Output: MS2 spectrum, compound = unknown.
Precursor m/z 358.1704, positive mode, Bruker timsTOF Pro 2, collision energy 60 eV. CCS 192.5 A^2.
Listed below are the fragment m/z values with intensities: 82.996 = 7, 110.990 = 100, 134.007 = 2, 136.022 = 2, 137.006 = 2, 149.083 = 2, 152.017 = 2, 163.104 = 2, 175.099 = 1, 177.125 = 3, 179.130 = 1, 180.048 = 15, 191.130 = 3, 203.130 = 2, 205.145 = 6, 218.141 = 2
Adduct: [M+H]+
Precursor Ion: C18H24N5OS+
Fragments: 180.048 C9H10NOS+, 110.990 C5H3OS+, 82.996 C4H3S+
Formula: C18H23N5OS
Rdbe: 10
Smiles: O=C(c1ccsc1)N1CCN(c2cc(N3CCCCC3)ncn2)CC1
Name: 4-(piperidin-1-yl)-6-[4-(thiophene-3-carbonyl)piperazin-1-yl]pyrimidine
